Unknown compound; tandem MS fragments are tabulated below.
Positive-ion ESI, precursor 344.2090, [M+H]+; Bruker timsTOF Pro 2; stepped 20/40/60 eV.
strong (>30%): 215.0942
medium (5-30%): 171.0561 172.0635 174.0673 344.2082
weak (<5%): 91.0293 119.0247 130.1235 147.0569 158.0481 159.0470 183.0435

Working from [M+H]+: M = 344.2090 - 1.0073 = 343.2017 Da.
Got 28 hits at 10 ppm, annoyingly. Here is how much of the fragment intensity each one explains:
C15H26FN5O3 -0.7 ppm, 99%
C16H30N3O3P -2.2 ppm, 95%
C18H25N5O2 +2.6 ppm, 99%
C13H26ClN9 +5.1 ppm, 96%
Tied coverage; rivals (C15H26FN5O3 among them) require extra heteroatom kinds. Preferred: C18H25N5O2, +2.6 ppm, RDBE 9.
Main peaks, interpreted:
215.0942 C11H11N4O+, loss of C7H15NO
174.0673 C9H8N3O+, loss of C9H18N2O
130.1235 C7H16NO+, loss of C11H10N4O
119.0247 C6H3N2O+, loss of C12H23N3O
Q: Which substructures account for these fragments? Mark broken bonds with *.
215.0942 *C(=O)Nc1ccc(-n2nc(C)cc2C)nc1
130.1235 *N1CCCC1(CC)CO
119.0247 *C(=O)Nc1ccc(*)nc1
Pretty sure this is CCC1(CO)CCCN1C(=O)Nc1ccc(-n2nc(C)cc2C)nc1 - formula checks out as C18H25N5O2.
